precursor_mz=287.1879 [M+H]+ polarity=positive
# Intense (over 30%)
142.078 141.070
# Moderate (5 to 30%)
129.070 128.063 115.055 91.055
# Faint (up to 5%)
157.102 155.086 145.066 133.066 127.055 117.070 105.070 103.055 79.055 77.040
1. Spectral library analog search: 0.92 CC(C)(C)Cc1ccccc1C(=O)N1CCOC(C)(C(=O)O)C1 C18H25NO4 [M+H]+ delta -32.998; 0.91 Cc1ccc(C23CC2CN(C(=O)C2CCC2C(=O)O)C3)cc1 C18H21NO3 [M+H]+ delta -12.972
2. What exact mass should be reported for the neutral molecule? 286.1794
3. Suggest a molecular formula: C16H22N4O
4. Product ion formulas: 142.078 C11H10+, 141.070 C11H9+, 91.055 C7H7+
5. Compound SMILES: c1nc(C(C)NC(=O)c2ccccc2CC(C)(C)C)n[nH]1
6. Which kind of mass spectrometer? Bruker timsTOF Pro 2
7. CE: 60 eV
